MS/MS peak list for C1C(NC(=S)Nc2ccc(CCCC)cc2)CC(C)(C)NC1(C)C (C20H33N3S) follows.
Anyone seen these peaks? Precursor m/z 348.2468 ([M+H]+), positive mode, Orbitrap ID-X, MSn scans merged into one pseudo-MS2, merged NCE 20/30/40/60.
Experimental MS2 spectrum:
n mz Int.
1 58.0649 100
2 81.0698 48
3 84.0806 19
4 91.0541 50
5 94.0651 20
6 123.1167 40
7 150.1276 32
8 192.0841 20
9 209.1107 72
10 275.1578 12
11 331.2200 24
12 348.2460 43
